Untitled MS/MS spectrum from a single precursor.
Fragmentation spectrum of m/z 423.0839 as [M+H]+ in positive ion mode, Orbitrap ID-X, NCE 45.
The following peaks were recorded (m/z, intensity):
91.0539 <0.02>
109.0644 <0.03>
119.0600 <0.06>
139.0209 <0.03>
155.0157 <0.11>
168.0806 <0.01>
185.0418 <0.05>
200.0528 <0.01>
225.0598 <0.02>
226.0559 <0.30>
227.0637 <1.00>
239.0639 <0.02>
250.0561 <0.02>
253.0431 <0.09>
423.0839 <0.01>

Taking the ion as [M+H]+, the neutral mass is 423.0839 - 1.0073 = 422.0766 Da.
Mass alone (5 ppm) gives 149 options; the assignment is C22H18N2O3S2, error +1.8 ppm, RDBE 15.
Diagnostic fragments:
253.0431 C14H9N2OS+, loss of C8H10O2S
227.0637 C13H11N2S+, loss of C9H8O3S
155.0157 C7H7O2S+, loss of C15H12N2OS
139.0209 C7H7OS+, loss of C15H12N2O2S
Matched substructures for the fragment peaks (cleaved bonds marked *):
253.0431 *C(=O)Nc1nc(-c2ccc3ccccc3c2)cs1
227.0637 *Nc1nc(-c2ccc3ccccc3c2)cs1
155.0157 *S(=O)(=O)c1ccc(C)cc1
Best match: Cc1ccc(S(=O)(=O)CC(=O)Nc2nc(-c3ccc4ccccc4c3)cs2)cc1 [C22H18N2O3S2]
